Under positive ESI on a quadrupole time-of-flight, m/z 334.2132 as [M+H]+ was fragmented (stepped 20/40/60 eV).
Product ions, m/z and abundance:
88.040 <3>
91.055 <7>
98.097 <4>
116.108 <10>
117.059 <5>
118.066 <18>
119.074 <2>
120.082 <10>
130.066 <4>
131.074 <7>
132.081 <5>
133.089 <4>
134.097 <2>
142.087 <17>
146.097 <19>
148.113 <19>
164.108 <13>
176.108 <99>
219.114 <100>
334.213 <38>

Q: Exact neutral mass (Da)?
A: 333.2052
Q: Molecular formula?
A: C18H27N3O3
Q: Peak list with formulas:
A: 219.114 C12H15N2O2+, 176.108 C11H14NO+, 148.113 C10H14N+
Q: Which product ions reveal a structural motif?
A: 91.055 = benzyl/tropylium
Q: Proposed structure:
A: C1C(CO)CCCN1C(=O)NCc1ccccc1N1CCOCC1
